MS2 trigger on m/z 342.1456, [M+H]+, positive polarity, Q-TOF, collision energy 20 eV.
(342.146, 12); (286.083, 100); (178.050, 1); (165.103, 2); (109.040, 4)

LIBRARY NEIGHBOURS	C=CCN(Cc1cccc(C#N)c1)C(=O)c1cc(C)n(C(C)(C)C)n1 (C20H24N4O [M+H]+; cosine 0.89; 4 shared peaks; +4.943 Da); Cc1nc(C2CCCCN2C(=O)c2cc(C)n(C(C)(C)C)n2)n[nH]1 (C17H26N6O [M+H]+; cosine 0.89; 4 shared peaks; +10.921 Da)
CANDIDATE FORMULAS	C18H19N3O4 (+2.2 ppm), C13H28ClN3OS2 (+6.1 ppm), C11H24N3O7P (+9.2 ppm); 55 CHNOPSFCl formulas within 10 ppm
FORMULA	C18H19N3O4
PRECURSOR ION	C18H20N3O4+
FRAGMENTS	286.083 C14H12N3O4+, 109.040 C5H5N2O+
NEUTRAL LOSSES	C4H8 (butene) to 286.083
SMILES	O=C(O)c1cc2cc(NC(=O)c3cnn(C(C)(C)C)c3C)ccc2o1
